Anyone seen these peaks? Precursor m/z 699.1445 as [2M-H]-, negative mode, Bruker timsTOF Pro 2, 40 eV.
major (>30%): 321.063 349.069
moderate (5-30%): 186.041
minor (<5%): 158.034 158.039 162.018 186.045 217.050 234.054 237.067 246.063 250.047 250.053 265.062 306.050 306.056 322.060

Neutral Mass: 350.0764
Formula: C16H10N6O4
Smiles: c12ccc([N+](=O)[O-])cc1cc(C(=O)Nc1cccc(-c3nnn[nH]3)c1)o2
